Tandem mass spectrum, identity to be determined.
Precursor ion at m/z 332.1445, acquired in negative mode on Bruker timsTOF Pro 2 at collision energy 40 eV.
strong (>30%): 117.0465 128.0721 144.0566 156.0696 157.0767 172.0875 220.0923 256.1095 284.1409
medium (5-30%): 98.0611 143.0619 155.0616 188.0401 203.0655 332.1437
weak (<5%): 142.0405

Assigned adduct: [M-H]-. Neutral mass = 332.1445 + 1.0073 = 333.1518 Da.
Formula: C17H23N3O2S, +2.0 ppm, RDBE 8 (one of 46 candidates at 10 ppm).
What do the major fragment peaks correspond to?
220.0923 C11H14N3S-, loss of C6H8O2
172.0875 C10H10N3-, loss of C7H12O2S
157.0767 C10H9N2-, loss of C7H13NO2S
156.0696 C10H8N2-, loss of C7H14NO2S
144.0566 C8H6N3-, loss of C9H16O2S
128.0721 C6H10NO2-, loss of C11H12N2S
117.0465 C7H5N2-, loss of C10H17NO2S
ID: CSCCC(NC(=O)C1CCOCC1)c1nc2ccccc2[nH]1  FORMULA: C17H23N3O2S
